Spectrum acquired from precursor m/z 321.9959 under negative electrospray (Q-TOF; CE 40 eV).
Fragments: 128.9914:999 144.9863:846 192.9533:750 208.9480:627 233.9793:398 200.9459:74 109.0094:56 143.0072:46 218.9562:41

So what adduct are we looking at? [M-H]-
What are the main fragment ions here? 233.9793 C8H6ClFNO2S-, 192.9533 C6H3ClFO2S-, 128.9914 C6H3ClF-
Neutral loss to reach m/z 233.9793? C3H4O3
Determine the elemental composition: C11H11ClFNO5S
Unsaturation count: 6
Which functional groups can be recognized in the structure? carboxylic acid, sulfonamide, benzene ring, morpholine, aryl fluoride, aryl chloride
In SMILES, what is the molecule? O=C(O)C1COCCN1S(=O)(=O)c1ccc(F)c(Cl)c1
Exam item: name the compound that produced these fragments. 4-(3-chloro-4-fluorobenzenesulfonyl)morpholine-3-carboxylic acid
